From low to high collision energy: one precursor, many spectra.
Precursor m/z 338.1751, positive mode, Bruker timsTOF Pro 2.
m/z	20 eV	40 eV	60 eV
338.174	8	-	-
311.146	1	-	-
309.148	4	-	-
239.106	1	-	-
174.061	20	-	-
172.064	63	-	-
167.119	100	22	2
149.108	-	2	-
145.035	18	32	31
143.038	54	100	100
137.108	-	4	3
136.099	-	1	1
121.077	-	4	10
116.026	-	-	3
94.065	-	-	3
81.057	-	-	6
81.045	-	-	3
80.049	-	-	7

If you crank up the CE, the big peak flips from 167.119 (C9H15N2O+) to 143.038 (C6H8ClN2+).
{"adduct": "[M+H]+", "fragments": "172.064 C7H11ClN3+, 167.119 C9H15N2O+, 143.038 C6H8ClN2+, 121.077 C7H9N2+", "formula": "C16H24ClN5O", "smiles": "CCn1nccc1C1OCCC1CNCc1nn(C)c(C)c1Cl"}
